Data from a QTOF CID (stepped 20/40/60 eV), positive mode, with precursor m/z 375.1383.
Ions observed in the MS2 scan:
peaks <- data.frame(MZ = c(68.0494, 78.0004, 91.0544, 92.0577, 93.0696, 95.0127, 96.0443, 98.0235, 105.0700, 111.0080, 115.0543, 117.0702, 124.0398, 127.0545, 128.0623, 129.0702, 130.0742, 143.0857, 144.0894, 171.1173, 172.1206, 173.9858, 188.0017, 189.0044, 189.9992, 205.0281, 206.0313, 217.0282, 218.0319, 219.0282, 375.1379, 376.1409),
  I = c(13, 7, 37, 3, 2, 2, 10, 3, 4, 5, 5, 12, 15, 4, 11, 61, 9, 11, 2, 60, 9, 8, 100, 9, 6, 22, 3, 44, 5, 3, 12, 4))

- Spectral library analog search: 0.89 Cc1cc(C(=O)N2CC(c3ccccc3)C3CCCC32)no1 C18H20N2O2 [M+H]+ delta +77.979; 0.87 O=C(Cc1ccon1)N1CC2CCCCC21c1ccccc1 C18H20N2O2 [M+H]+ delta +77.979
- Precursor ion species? [M+H]+
- Formula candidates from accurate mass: C19H22N2O4S (+2.7 ppm), C12H17ClF2N10 (+4.3 ppm), C12H27N2O7PS (+9.0 ppm); 113 CHNOPSFCl formulas within 10 ppm
- What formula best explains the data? C19H22N2O4S
- Peak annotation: 205.0281 C14H5O2+, 188.0017 C6H6NO4S+, 171.1173 C13H15+, 129.0702 C10H9+, 128.0623 C10H8+, 124.0398 C6H6NO2+, 117.0702 C9H9+, 91.0544 C7H7+
- Functional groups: amide; sulfonamide; benzene ring; furan
- Assigned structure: CNS(=O)(=O)c1ccc(C(=O)N2CC3CCCCC32c2ccccc2)o1
